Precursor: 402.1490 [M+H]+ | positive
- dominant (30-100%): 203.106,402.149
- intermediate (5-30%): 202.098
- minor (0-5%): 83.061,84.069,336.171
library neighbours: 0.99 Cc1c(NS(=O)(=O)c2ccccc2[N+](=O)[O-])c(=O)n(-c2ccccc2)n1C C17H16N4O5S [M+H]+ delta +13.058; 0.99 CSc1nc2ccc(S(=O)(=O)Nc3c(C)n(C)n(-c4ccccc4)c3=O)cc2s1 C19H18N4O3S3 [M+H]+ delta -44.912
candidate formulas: C20H23N3O4S (+2.0 ppm), C16H22F2N5O3P (-2.8 ppm), C19H22F3NO5 (-8.2 ppm), C10H18F3N9O5 (+8.5 ppm); 134 CHNOPSFCl formulas within 10 ppm
formula: C20H23N3O4S
fragments: 202.098 C11H12N3O+; 84.069 C4H8N2+
rdbe: 11
smiles: CCOc1ccc(S(=O)(=O)Nc2c(C)n(C)n(-c3ccccc3)c2=O)cc1C
instrument: Bruker timsTOF Pro 2
collision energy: 20 eV
ccs: 197.1
